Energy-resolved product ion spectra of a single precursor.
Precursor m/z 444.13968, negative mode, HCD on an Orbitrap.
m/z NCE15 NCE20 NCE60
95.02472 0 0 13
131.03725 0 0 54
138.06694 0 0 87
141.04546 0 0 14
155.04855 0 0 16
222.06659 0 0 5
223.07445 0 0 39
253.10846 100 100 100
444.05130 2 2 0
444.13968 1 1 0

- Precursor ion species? [M-H]-
- Formula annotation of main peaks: 253.10846 C14H13N4O-, 141.04546 C9H5N2-, 138.06694 C6H8N3O-, 95.02472 C4H3N2O-
- Formula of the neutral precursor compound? C20H18F3N7O2
- Best-matching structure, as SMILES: FC(F)(F)c1cc(NC(=O)n2ccc3cc(Oc4cc(CNC)ncn4)ccc32)nn1C
- Name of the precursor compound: Acrizanib
